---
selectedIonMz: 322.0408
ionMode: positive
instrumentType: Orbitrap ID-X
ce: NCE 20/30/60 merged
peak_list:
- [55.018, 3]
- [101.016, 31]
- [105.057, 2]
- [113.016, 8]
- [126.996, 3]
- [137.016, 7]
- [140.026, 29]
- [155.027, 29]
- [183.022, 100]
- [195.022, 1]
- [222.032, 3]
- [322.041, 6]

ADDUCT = [M+H]+
FORMULA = C14H12ClN3O2S
SMILES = O=C(Nc1nccs1)C1CC(=O)N(c2cccc(Cl)c2)C1
